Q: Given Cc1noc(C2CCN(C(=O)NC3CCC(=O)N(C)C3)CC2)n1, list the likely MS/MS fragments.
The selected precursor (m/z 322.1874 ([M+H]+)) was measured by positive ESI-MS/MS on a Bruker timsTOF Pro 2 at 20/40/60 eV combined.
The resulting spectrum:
strong (>30%): 168.114 [C8H14N3O+] 194.093 [C9H12N3O2+] 322.188 [C15H24N5O3+]
medium (5-30%): 83.025 [C3H3N2O+] 84.082 [C5H10N+] 94.066 [C6H8N+] 112.077 [C6H10NO+] 123.093 [C7H11N2+] 151.087 [C8H11N2O+] 155.082 [C7H11N2O2+] 291.146 [C14H19N4O3+]
weak (<5%): 111.056 [C5H7N2O+]
